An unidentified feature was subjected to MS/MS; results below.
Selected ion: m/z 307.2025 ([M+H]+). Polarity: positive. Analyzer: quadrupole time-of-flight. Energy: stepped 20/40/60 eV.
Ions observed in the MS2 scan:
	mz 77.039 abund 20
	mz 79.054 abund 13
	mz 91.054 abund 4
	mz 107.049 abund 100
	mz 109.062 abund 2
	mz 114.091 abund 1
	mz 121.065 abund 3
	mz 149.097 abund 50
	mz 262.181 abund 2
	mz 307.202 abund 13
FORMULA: C17H26N2O3
SMILES: COCC1(C(N)=O)CCCN1Cc1ccccc1OC(C)C
